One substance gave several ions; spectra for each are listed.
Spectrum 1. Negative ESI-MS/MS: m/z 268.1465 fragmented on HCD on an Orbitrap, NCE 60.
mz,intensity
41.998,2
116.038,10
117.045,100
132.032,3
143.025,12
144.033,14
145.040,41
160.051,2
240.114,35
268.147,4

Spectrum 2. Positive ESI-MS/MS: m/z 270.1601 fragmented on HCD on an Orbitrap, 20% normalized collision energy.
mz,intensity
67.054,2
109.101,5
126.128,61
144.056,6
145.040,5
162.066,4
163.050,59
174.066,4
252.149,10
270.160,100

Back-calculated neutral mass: 269.1538 from 268.1465 as [M-H]-; 269.1528 from 270.1601 as [M+H]+.
{"formula": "C16H19N3O", "fragments": "from the [M-H]- precursor, 240.114 C14H14N3O-; 145.040 C8H5N2O-; 144.033 C8H4N2O-; 143.025 C8H3N2O-; 117.045 C7H5N2-", "smiles": "O=C(c1c[nH]c2cccnc12)N1CCCC1C1CCC1"}
